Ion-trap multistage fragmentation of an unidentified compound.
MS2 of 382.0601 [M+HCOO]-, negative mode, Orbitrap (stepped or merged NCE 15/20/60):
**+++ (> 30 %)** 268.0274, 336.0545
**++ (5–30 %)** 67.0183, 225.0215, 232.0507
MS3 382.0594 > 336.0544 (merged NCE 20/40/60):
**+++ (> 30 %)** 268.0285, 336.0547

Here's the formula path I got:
C19H13ClN3O4- -(CH2O2)-> C18H11ClN3O2-
{"formula": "C18H12ClN3O2", "smiles": "O=C(Nc1ccc(Cl)c(-c2nc3ccccc3[nH]2)c1)c1ccco1"}
